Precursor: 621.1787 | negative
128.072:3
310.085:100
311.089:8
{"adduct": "[2M-H]-", "neutral_mass": "311.0924", "formula": "C15H18ClNO4", "precursor_ion": "C30H35Cl2N2O8-", "fragments": "310.085 C15H17ClNO4-", "rdbe": "7", "smiles": "c1(CC(=O)N2CCCCC2C(=O)O)cc(Cl)ccc1OC", "instrument": "Bruker timsTOF Pro 2", "collision_energy": "20 eV", "ccs": "235.2"}
